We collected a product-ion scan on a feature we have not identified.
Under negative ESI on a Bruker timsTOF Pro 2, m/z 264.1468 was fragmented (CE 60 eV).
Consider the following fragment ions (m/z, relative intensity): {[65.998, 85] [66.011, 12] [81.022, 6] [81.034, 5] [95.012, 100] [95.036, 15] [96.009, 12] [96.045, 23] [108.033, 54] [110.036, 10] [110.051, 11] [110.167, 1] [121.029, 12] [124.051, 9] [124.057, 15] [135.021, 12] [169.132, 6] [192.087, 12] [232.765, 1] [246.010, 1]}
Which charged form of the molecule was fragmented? [M-H]-
Report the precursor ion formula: C12H18N5O2-
Write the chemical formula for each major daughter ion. 96.045 C5H6NO-; 95.036 C3H3N4-; 95.012 C5H3O2-
Looking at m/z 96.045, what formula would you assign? C5H6NO-
What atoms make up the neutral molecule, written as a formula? C12H19N5O2
Predicted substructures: amide; lactam; piperazine
Name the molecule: 3-methyl-1-(2-methylpropyl)-4-(1H-1,2,3-triazole-4-carbonyl)piperazin-2-one
Give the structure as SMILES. CC(C)CN1CCN(C(=O)c2c[nH]nn2)C(C)C1=O
